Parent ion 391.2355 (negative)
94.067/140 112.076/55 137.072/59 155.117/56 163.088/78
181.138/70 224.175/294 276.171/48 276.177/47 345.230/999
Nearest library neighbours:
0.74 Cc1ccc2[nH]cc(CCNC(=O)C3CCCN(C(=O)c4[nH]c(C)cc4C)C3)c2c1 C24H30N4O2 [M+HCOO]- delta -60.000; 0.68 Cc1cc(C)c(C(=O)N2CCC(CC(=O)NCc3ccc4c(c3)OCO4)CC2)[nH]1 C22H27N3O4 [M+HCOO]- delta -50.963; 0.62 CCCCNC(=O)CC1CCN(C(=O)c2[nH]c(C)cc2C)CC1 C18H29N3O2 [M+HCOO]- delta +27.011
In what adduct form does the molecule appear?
[M+HCOO]-
Formula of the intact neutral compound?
C19H30N4O2
Calculated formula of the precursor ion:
C20H31N4O4-
Neutral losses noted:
CH2O2 (formic acid from the adduct) to 345.230
What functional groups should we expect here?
amide, tertiary amine, piperazine
Structure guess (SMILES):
Cc1cc(C)c(C(=O)N2CCN(CCNC(=O)C3CCCC3)CC2)[nH]1
MS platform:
Bruker timsTOF Pro 2
Collision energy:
40 eV
CCS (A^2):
197.5
